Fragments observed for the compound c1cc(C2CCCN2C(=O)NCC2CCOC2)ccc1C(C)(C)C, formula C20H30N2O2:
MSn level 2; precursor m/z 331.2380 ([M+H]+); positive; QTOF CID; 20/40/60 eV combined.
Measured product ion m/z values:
peak_list = [(102.0924, 5), (129.0710, 4), (131.0501, 3), (131.0866, 2), (132.0456, 4), (156.0816, 2), (161.0971, 15), (174.0922, 99), (204.1754, 3), (230.1551, 12), (331.2387, 100)]
